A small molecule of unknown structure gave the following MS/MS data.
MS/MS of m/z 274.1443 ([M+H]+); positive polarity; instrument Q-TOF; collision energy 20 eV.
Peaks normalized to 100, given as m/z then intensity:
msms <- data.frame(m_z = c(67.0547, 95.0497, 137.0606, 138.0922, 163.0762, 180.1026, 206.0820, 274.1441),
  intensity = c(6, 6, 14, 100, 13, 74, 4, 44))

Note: [M+H]+ assumed; M = 274.1443 - 1.0073 = 273.1370 Da.
Neutral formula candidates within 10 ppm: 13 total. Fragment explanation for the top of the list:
C16H19NO3 +1.9 ppm, 100%
C11H20ClN5O +5.1 ppm, 100%
C10H20N5O2P +5.7 ppm, 100%
Coverage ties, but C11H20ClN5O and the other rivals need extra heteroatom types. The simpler C16H19NO3 is right (+1.9 ppm; RDBE 8).
Fragment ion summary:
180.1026 C10H14NO2+, loss of C6H6O
163.0762 C10H11O2+, loss of C6H9NO
138.0922 C8H12NO+, loss of C8H8O2
137.0606 C8H9O2+, loss of C8H11NO
67.0547 C5H7+, loss of C11H13NO3
The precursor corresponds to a C16H19NO3 species with structure COc1ccc2c(c1)OCCN(C(=O)C1CC=CC1)C2.
